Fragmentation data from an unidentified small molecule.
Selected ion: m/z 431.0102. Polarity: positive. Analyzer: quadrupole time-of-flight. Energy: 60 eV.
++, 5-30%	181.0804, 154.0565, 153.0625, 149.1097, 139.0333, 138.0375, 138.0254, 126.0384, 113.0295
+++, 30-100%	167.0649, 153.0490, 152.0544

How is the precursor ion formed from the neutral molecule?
[M+H]+
Formula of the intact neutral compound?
C16H19BrN2O3S2
Name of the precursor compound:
4-bromo-3-methoxy-N-methyl-N-(2-methyl-4,5,6,7-tetrahydro-1,3-benzothiazol-7-yl)benzene-1-sulfonamide
Output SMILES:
COc1cc(S(=O)(=O)N(C)C2CCCc3nc(C)sc32)ccc1Br
